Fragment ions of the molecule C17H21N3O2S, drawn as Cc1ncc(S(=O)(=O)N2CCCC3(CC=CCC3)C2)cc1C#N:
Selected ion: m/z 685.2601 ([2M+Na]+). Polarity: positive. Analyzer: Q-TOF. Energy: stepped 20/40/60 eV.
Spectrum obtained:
# HIGH (30-100%)
81.047,114.092,121.089 [C8H11N+]
# MID (5-30%)
128.017 [C5H6NOS+],177.127
Collision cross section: 295.0
